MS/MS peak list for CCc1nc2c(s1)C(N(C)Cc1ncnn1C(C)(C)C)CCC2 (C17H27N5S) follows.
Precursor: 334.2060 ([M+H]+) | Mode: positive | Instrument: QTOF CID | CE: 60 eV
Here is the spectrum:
77.039 439
82.040 177
82.065 172
94.066 198
111.027 999
164.053 166
166.069 558
CCS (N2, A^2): 177.8
